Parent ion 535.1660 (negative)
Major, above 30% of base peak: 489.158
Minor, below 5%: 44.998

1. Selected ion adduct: [M+HCOO]-
2. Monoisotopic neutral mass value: 490.1675
3. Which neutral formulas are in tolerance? C26H26N4O4S (+0.7 ppm), C20H29Cl2F5N4 (-2.3 ppm), C26H26F4N2OS (-4.9 ppm); 187 CHNOPSFCl formulas within 5 ppm
4. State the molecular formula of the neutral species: C26H26N4O4S
5. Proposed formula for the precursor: C27H27N4O6S-
6. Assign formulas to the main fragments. 489.158 C26H25N4O4S-
7. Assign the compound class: Thienopyrimidines
8. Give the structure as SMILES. COc1cccc(NC(=O)C2CCCN(c3nc4ccsc4c(=O)n3-c3cccc(OC)c3)C2)c1
9. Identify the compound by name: N-(3-METHOXYPHENYL)-1-[3-(3-METHOXYPHENYL)-4-OXO-3H,4H-THIENO[3,2-D]PYRIMIDIN-2-YL]PIPERIDINE-3-CARBOXAMIDE
10. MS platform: Orbitrap ID-X
11. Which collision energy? 15% (normalized)
